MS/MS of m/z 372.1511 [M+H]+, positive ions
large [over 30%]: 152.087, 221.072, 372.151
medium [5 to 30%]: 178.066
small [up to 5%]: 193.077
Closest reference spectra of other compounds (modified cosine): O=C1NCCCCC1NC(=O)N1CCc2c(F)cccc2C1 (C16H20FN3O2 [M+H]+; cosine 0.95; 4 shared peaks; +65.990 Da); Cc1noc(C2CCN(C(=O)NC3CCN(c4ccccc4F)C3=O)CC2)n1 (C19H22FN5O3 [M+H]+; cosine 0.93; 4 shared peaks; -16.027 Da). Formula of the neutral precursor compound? C20H19F2N3O2. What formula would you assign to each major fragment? 221.072 C11H10FN2O2+, 178.066 C10H9FNO+, 152.087 C9H11FN+. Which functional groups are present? lactam, urea, benzene ring, aryl fluoride. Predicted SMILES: N1(c2ccccc2F)CCC(NC(=O)N2CCc3cc(F)ccc3C2)C1=O. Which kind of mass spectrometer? Orbitrap ID-X. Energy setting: 15% (normalized).
